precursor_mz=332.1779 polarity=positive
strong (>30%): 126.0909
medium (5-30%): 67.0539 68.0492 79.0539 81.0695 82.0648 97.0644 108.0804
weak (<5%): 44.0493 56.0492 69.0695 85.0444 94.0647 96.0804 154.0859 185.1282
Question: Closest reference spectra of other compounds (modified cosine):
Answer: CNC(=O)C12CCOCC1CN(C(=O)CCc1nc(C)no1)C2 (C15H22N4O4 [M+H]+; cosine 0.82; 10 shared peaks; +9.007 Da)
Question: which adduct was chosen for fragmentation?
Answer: [M+H]+
Question: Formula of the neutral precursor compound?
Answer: C15H23F2N3O3
Question: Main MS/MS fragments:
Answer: 126.0909 C7H12NO+, 97.0644 C6H9O+, 82.0648 C5H8N+
Question: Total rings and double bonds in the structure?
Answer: 5
Question: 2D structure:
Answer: CNC(=O)C12CCOCC1CN(C(=O)NC1CCC(F)(F)C1)C2
Question: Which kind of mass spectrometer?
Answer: Orbitrap ID-X
Question: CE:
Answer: NCE 60%
